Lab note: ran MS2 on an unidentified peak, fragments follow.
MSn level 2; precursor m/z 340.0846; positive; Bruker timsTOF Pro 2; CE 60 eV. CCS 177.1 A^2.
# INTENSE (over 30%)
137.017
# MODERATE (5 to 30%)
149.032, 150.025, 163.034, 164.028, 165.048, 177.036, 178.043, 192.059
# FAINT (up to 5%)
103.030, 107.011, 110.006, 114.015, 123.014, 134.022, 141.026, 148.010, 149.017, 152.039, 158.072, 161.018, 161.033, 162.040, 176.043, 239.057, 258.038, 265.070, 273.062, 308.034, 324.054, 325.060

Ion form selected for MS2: [M+H]+. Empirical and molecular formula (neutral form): C14H12F3N5S. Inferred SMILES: CCc1cc2c(NCc3ncc(C(F)(F)F)cn3)ncnc2s1.
